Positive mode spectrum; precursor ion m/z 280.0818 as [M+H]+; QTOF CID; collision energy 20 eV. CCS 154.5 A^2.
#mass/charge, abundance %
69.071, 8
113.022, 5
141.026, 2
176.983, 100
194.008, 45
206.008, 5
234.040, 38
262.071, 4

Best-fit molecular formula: C11H15F2NO3S. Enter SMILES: CCC(CCO)NS(=O)(=O)c1ccc(F)c(F)c1.
